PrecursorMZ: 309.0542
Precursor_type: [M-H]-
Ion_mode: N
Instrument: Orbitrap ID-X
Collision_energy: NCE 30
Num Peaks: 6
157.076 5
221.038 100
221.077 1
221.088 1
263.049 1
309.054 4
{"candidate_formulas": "C11H11ClF4N4 (+2.1 ppm), C11H16F2N2O2S2 (-2.1 ppm), C13H14N2O5S (-2.8 ppm), C10H16Cl2F4N2 (-3.8 ppm); 40 CHNOPSFCl formulas within 5 ppm", "formula": "C13H14N2O5S", "rdbe": "8", "smiles": "Cc1ccc(S(=O)(=O)NCC(O)C(=O)O)c2cccnc12"}
